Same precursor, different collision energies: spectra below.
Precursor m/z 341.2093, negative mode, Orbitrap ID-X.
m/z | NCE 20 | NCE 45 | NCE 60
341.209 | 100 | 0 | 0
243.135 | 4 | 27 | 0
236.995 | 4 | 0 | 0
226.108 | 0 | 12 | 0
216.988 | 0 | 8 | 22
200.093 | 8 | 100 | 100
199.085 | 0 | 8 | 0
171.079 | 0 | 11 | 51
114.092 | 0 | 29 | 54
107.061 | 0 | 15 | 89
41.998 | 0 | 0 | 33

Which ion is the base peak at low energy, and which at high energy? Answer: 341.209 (C18H25N6O-) and 200.093 (C10H10N5-), respectively.
Adduct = [M-H]-
Formula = C18H26N6O
Smiles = CCC(CC)C(=O)NCCNc1ccc(Nc2cccc(C)n2)nn1
